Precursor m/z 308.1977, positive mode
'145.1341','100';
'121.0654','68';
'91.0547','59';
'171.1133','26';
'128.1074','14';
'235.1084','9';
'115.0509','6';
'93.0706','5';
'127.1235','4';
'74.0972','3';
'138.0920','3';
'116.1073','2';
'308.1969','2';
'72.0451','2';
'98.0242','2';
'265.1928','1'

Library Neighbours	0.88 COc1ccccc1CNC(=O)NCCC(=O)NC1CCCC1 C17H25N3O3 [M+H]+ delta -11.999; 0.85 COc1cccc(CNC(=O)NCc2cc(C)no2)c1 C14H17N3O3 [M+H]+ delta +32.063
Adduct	[M+H]+
Neutral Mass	307.1896
Candidate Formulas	C16H25N3O3 (+2.7 ppm), C16H25F4N (-6.1 ppm), C13H29N3O3S (-8.3 ppm); 14 CHNOPSFCl formulas within 10 ppm
Formula	C16H25N3O3
Precursor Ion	C16H26N3O3+
Smiles	CC(CC)NC(=O)CCNC(=O)NCc1ccccc1OC
Instrument	Bruker timsTOF Pro 2
Collision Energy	stepped 20/40/60 eV
Ccs	177.0
